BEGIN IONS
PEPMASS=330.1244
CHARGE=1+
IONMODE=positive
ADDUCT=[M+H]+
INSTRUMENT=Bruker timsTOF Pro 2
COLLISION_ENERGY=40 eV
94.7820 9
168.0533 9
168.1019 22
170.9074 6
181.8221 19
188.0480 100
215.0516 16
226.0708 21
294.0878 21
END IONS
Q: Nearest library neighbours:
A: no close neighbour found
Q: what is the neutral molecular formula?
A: C17H16FN3O3
Q: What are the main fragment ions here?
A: 294.0878 C16H12N3O3+
Q: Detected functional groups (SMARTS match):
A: amide, benzene ring, pyridine, pyrrolidine, aryl fluoride
Q: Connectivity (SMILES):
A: NC(=O)c1ccc(C(=O)N2CCC(Oc3cccc(F)c3)C2)cn1
